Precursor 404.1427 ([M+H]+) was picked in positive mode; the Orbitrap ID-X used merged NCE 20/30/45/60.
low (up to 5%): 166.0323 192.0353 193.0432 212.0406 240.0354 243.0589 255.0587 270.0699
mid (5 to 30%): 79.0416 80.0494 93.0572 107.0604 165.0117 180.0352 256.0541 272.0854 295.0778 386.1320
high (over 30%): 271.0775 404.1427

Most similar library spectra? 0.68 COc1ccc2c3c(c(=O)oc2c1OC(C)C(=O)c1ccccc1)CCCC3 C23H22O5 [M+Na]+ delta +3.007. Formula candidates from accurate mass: C23H21N3O2S (-0.1 ppm), C13H26ClN3O9 (-0.8 ppm), C16H24ClFN5O2P (+3.5 ppm), C17H23ClF5NO2 (+4.2 ppm), C22H26ClNO2S (-4.6 ppm); 77 CHNOPSFCl formulas within 5 ppm. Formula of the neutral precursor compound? C23H21N3O2S. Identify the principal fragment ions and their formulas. 256.0541 C13H10N3OS+, 180.0352 C8H8N2OS+, 80.0494 C5H6N+. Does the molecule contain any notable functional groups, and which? amide, methoxy, benzene ring, pyridine, thiazole. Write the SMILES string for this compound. COc1ccc2nc(N(Cc3ccncc3)C(=O)CCc3ccccc3)sc2c1.
